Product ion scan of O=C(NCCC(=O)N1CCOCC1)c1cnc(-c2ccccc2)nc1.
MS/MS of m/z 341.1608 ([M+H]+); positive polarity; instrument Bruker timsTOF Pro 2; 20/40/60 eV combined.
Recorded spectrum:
m/z (Th), Intensity
88.0767, 0.139
128.0504, 0.137
142.0873, 0.084
155.0609, 0.198
183.0561, 1.000
212.0825, 0.178
254.0931, 0.539
341.1619, 0.185
CCS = 191.2
